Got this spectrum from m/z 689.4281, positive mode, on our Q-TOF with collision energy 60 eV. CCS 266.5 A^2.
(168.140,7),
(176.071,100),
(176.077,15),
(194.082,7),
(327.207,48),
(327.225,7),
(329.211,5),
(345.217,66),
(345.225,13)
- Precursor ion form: [2M+H]+
- So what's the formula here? C20H28N2O3
- Ion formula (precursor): C40H57N4O6+
- Which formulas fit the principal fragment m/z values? 345.217 C20H29N2O3+; 327.207 C20H27N2O2+; 176.071 C10H10NO2+
- Molecular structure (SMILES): CC(=O)NCc1cccc(C(=O)N2CCC3(CCC(O)CC3)CC2)c1
